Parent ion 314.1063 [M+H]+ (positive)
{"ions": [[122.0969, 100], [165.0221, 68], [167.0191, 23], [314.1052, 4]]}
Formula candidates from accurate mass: C17H16ClN3O (+2.7 ppm), C10H18F2N3O4P (-4.1 ppm), C9H20ClN5O3S (+4.7 ppm), C8H20N5O4PS (+5.3 ppm), C12H16ClF4N3 (+6.8 ppm); 44 CHNOPSFCl formulas within 10 ppm. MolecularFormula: C17H16ClN3O. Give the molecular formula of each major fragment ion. 165.0221 C8H6ClN2+, 122.0969 C8H12N+. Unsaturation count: 11. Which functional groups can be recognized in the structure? amide, aniline nitrogen, nitrile, benzene ring, aryl chloride. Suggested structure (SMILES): CCc1ccccc1NC(=O)CNc1cccc(Cl)c1C#N. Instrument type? Bruker timsTOF Pro 2. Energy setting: 20 eV. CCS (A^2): 172.7.
